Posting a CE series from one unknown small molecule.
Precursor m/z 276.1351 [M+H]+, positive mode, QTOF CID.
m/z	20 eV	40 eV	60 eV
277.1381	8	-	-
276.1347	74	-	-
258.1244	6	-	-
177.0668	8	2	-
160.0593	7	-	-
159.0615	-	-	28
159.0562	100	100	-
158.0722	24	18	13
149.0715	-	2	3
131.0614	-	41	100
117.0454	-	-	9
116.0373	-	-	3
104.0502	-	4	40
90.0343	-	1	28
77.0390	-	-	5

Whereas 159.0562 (C9H7N2O+) is the most intense fragment under gentle conditions, 131.0614 (C8H7N2+) prevails under harsh ones.
Which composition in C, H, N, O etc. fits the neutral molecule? C14H17N3O3
Molecular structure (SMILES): Cc1nc2c(C(=O)NC3CC(O)C(O)C3)cccc2[nH]1
